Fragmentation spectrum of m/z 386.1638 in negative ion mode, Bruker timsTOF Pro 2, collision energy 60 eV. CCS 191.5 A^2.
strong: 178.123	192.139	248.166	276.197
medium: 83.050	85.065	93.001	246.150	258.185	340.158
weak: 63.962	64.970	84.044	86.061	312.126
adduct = [M+HCOO]-
neutral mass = 341.1661
fragments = 276.197 C17H26NO2-, 248.166 C15H22NO2-, 246.150 C15H20NO2-, 192.139 C12H18NO-, 178.123 C11H16NO-
formula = C17H27NO4S
rdbe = 5
groups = amide; sulfone; alcohol
smiles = O=C(NCC1(O)CCS(=O)(=O)CC1)C1C2CC3CC(C2)CC1C3
